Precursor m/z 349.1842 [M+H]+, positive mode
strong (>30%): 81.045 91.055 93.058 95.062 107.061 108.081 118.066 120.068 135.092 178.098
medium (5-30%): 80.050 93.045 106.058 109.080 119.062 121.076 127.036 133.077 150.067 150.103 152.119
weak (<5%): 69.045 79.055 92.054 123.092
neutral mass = 348.1762
candidate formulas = C13H20N10O2 (-0.4 ppm), C18H22F2N4O (+2.2 ppm), C13H28F3N2O3P (-5.9 ppm), C17H24N4O4 (-8.1 ppm); 44 CHNOPSFCl formulas within 10 ppm
formula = C18H22F2N4O
fragments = 135.092 C8H11N2+, 107.061 C6H7N2+, 81.045 C4H5N2+
smiles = CC(CNC(=O)N1CCC(c2c[nH]cn2)CC1)c1ccc(F)cc1F
name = N-[2-(2,4-difluorophenyl)propyl]-4-(1H-imidazol-4-yl)piperidine-1-carboxamide
instrument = Bruker timsTOF Pro 2
collision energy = 60 eV
ccs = 173.9
